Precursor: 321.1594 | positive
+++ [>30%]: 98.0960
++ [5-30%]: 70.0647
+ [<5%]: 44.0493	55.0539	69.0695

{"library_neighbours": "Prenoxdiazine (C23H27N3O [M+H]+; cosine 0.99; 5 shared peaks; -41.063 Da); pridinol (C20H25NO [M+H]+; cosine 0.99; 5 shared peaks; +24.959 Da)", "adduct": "[M+H]+", "formula": "C20H20N2O2", "groups": "amide; ketone; tertiary amine; benzene ring; piperidine", "smiles": "O=C(CN1CCCCC1)Nc1cccc2c1C(=O)c1ccccc1-2", "instrument": "Orbitrap ID-X", "collision_energy": "NCE 60"}
